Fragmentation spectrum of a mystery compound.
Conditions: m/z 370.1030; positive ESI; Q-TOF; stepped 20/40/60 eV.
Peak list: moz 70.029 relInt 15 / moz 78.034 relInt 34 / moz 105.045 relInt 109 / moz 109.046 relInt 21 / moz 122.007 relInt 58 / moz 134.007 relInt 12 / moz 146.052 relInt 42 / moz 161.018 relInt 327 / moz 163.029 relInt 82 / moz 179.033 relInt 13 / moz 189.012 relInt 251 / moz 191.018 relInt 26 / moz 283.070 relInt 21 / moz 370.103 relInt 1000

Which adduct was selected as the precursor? [M+H]+. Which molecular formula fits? C19H16FN3O2S. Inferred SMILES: O=C(c1cnc(-c2ccccn2)s1)N1CCOC(c2ccc(F)cc2)C1. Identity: 2-(4-fluorophenyl)-4-[2-(pyridin-2-yl)-1,3-thiazole-5-carbonyl]morpholine.
